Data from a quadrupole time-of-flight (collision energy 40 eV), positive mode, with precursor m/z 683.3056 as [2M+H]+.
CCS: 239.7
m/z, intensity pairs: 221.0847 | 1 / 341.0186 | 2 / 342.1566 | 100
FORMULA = C17H19N5O3
PRECURSOR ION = C34H39N10O6+
FRAGMENTS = 342.1566 C17H20N5O3+
